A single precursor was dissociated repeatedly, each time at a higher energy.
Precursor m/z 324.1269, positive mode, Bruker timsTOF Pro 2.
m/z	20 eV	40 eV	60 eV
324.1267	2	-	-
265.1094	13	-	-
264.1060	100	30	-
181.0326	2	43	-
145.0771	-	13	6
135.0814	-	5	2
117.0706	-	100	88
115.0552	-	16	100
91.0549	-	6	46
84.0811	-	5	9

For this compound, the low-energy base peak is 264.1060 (C14H18NO2S+) and the high-energy base peak is 115.0552 (C9H7+).
What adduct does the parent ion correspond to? [M+H]+. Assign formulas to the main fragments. 264.1060 C14H18NO2S+; 181.0326 C9H9O2S+; 117.0706 C9H9+; 115.0552 C9H7+; 91.0549 C7H7+. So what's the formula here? C16H21NO4S. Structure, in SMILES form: O=C(O)CC1CCCCN1S(=O)(=O)c1ccc2c(c1)CCC2.
